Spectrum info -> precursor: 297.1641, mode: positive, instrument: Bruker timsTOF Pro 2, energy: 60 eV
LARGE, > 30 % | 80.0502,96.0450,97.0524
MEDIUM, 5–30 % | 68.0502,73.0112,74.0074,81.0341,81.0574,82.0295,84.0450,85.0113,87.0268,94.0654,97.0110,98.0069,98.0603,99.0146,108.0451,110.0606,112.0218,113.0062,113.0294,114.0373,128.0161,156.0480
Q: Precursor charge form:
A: [M+H]+
Q: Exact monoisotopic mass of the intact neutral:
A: 296.1558
Q: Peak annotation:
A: 114.0373 C5H8NS+, 110.0606 C6H8NO+, 98.0603 C5H8NO+, 97.0524 C5H7NO+, 96.0450 C5H6NO+, 85.0113 C4H5S+, 80.0502 C5H6N+, 68.0502 C4H6N+
Q: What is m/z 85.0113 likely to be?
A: C4H5S+
Q: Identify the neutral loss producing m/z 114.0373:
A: C10H17NO2
Q: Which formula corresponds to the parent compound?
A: C15H24N2O2S
Q: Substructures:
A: amide, thioether
Q: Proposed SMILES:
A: Cc1cc(CSC(C)C(=O)NCC2CCCCC2)no1
